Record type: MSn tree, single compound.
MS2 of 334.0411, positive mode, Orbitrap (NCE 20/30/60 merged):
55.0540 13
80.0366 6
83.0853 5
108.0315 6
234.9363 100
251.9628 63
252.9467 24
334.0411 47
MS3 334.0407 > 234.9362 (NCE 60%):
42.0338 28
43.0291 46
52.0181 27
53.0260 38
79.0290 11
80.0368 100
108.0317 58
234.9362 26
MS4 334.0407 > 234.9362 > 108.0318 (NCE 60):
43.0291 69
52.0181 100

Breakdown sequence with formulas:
C11H17IN3O+ -(C6H13N)-> C5H4IN2O+ -(I)-> C5H4N2O+
Selected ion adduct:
[M+H]+
Anyone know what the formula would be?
C11H16IN3O
In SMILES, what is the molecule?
Cn1cc(I)c(C(=O)NC2CCCCC2)n1
